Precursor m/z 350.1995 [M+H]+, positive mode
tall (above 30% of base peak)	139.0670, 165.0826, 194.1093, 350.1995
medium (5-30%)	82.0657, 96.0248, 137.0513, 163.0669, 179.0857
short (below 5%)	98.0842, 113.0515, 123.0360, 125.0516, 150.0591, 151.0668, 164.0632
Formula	C17H24FN5O2
Smiles	NC(=O)C1CCCN(C(=O)CN2CCN(c3ccc(F)cn3)CC2)C1
Instrument	Bruker timsTOF Pro 2
Collision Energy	stepped 20/40/60 eV
Ccs	185.2
